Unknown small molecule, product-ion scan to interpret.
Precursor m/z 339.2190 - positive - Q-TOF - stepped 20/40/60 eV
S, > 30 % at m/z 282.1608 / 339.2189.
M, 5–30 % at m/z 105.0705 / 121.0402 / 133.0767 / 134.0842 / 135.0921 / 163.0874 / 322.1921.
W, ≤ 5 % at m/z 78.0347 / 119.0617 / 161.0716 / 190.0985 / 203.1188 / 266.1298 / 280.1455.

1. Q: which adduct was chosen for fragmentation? [M+H]+
2. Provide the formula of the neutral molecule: C20H26N4O
3. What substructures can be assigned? amide, secondary amine, aniline nitrogen, benzene ring, pyridine, piperazine
4. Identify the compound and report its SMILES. Cc1cccc(CNC(=O)c2ccc(N3CC(C)NC(C)C3)nc2)c1
